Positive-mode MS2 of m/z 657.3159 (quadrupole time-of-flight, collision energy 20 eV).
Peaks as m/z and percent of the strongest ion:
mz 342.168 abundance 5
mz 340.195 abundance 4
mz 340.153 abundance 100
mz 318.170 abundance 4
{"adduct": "[2M+Na]+", "neutral_mass": "317.1627", "formula": "C18H23NO4", "precursor_ion": "C36H46N2NaO8+", "fragments": "340.153 C18H23NNaO4+"}
